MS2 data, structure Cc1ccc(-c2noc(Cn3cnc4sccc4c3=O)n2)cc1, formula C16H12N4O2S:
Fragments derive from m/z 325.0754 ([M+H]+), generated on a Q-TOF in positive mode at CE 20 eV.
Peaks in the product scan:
135.000 : 4 = C6H3N2S+
165.012 : 55 = C7H5N2OS+
193.007 : 100
194.016 : 3
195.003 : 5
Ion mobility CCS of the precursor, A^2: 174.7
